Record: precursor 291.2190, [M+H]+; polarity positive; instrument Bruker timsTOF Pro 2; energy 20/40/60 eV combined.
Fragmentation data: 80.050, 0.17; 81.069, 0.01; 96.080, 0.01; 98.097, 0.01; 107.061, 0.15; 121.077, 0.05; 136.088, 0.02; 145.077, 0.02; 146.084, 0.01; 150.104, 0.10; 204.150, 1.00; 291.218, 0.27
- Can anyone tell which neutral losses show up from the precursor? C4H9NO (morpholine) to 204.150
- So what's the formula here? C16H26N4O
- Best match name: 4-({2-[(morpholin-4-yl)methyl]piperidin-1-yl}methyl)pyridin-2-amine
- Give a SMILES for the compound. Nc1cc(CN2CCCCC2CN2CCOCC2)ccn1
